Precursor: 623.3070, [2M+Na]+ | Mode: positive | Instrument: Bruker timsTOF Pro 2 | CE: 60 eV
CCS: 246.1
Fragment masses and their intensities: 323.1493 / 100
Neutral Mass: 300.1586
Formula: C16H20N4O2
